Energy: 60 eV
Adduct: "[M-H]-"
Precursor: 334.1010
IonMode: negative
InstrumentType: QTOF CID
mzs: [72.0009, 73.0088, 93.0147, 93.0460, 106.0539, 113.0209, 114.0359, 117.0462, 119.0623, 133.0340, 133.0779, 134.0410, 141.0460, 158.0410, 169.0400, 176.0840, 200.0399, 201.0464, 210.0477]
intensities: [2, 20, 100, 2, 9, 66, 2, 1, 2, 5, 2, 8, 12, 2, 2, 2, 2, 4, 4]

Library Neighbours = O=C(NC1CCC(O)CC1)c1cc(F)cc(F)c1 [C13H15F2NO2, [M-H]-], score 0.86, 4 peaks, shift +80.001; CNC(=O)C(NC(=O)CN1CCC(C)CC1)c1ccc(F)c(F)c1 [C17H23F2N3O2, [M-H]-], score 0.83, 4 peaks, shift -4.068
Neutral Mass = 335.1081
Candidate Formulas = C16H15F2N3O3 (+0.4 ppm), C20H18NO2P (+2.3 ppm), C13H16F3N3O4 (-3.0 ppm), C9H22ClN3O8 (-3.8 ppm); 71 CHNOPSFCl formulas within 10 ppm
Formula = C16H15F2N3O3
Fragments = 134.0410 C8H5FN-, 113.0209 C6H3F2-, 106.0539 C6H6N2-, 93.0147 C6H2F-, 73.0088 C6H-
Groups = carboxylic acid, amide, benzene ring, piperidine, pyrazole, aryl fluoride
Smiles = O=C(O)c1cn[nH]c1C1CCCCN1C(=O)c1cccc(F)c1F
